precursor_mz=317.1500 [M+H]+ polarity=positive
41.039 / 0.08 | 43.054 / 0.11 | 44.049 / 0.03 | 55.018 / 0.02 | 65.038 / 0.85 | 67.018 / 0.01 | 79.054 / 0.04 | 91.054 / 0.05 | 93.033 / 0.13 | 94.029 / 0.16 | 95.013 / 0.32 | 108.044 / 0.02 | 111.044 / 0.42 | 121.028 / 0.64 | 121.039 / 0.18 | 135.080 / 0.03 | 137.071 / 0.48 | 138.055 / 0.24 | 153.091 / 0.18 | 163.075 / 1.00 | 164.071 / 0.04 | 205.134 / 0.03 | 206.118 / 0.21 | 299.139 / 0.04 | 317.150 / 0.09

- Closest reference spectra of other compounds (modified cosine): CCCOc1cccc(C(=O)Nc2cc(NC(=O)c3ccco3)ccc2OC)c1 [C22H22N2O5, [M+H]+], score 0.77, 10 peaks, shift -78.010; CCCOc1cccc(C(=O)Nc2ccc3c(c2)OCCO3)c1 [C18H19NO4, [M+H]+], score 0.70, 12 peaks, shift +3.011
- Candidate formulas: C10H20N8O2S (-0.9 ppm), C17H20N2O4 (+1.3 ppm), C15H25O5P (-3.9 ppm), C16H25ClO4 (-4.5 ppm), C11H21N6O3P (+4.6 ppm); 22 CHNOPSFCl formulas within 5 ppm
- Based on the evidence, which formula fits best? C17H20N2O4
- Composition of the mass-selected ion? C17H21N2O4+
- Note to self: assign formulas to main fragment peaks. 163.075 C10H11O2+, 137.071 C7H9N2O+, 121.028 C7H5O2+, 95.013 C5H3O2+, 65.038 C5H5+
- State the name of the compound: N-{2-[(3-propoxybenzoyl)amino]ethyl}-2-furamide
- SMILES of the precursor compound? CCCOc1cccc(C(=O)NCCNC(=O)c2ccco2)c1
- MS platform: Orbitrap ID-X, MSn scans merged into one pseudo-MS2
- Which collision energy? merged NCE 20/30/40/60
